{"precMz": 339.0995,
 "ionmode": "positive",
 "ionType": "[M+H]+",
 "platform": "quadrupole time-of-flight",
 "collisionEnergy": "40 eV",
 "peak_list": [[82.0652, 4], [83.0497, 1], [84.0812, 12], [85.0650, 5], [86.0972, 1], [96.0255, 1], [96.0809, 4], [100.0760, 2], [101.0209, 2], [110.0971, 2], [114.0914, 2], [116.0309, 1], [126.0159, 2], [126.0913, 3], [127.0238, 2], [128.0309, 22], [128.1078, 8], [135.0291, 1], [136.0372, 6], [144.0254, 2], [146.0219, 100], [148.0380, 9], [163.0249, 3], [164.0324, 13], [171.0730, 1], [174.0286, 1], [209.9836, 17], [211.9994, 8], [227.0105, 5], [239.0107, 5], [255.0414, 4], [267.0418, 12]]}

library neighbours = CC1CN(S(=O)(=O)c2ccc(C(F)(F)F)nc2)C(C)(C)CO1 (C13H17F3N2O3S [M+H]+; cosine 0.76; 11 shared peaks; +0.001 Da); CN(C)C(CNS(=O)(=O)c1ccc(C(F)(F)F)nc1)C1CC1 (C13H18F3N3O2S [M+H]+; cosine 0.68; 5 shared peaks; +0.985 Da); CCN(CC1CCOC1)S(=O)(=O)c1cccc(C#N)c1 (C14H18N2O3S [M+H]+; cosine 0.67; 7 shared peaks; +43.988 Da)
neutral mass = 338.0912
candidate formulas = C8H13ClF2N10O (-2.4 ppm), C13H17F3N2O3S (+3.0 ppm), C21H19ClS (+7.8 ppm), C13H20ClF5S (+8.2 ppm); 96 CHNOPSFCl formulas within 10 ppm
formula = C13H17F3N2O3S
precursor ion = C13H18F3N2O3S+
fragments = 267.0418 C9H10F3N2O2S+, 209.9836 C6H3F3NO2S+, 146.0219 C6H3F3N+, 128.0309 C6H4F2N+, 84.0812 C5H10N+
groups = sulfonamide; pyridine; trifluoromethyl
smiles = CCN(CC1CCCO1)S(=O)(=O)c1ccc(C(F)(F)F)nc1
name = N-ethyl-N-[(oxolan-2-yl)methyl]-6-(trifluoromethyl)pyridine-3-sulfonamide
